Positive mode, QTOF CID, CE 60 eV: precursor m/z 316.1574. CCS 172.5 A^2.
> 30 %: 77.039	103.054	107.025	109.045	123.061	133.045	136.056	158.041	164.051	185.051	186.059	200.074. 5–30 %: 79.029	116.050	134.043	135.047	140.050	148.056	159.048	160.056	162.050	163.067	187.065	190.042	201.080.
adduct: [M+H]+
neutral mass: 315.1495
fragments: 136.056 C8H7FN+; 133.045 C9H6F+; 123.061 C8H8F+; 109.045 C7H6F+; 103.054 C8H7+
diagnostic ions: 109.045 = fluorobenzyl, 77.039 = phenyl
formula: C16H18FN5O
rdbe: 10
smiles: Cc1noc2ncnc(NCc3ccc(F)c(CN(C)C)c3)c12
name: N-({3-[(dimethylamino)methyl]-4-fluorophenyl}methyl)-3-methyl-[1,2]oxazolo[5,4-d]pyrimidin-4-amine
